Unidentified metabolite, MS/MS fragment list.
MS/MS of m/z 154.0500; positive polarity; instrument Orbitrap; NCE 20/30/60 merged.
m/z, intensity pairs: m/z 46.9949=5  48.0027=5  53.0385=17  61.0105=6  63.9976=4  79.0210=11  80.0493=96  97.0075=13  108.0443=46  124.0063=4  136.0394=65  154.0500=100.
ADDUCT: [M+H]+
FORMULA: C7H7NO3
CLASS: Benzoic acids and derivatives
SMILES: Nc1ccc(O)c(C(=O)O)c1
NAME: 5-Aminosalicylic acid
